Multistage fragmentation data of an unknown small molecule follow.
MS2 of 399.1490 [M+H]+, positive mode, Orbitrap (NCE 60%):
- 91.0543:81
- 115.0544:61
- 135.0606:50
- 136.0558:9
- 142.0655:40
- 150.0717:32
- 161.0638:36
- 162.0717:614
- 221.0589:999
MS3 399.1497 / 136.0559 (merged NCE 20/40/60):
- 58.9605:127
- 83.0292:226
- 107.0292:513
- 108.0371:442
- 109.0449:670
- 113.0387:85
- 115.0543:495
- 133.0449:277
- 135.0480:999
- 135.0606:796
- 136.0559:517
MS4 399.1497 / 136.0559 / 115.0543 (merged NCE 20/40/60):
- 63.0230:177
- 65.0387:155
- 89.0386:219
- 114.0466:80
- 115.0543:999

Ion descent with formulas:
C20H20F5N2O+, minus C12H13F4NO gives C8H7FN+
What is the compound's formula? C20H19F5N2O. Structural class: Organoheterocyclic compounds > Indoles and derivatives > Tryptamines and derivatives. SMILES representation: Fc1ccc2c(CCNCc3cccc(OCC(F)(F)C(F)F)c3)c[nH]c2c1. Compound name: Idalopirdine.
